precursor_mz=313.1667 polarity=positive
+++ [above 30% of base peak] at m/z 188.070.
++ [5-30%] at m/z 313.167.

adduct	[M+H]+
formula	C17H20N4O2
precursor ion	C17H21N4O2+
fragments	188.070 C11H10NO2+
smiles	CCc1nn(C)cc1NC(=O)c1ccc2c(c1)CCN2C(C)=O
instrument	Orbitrap ID-X
collision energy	NCE 30
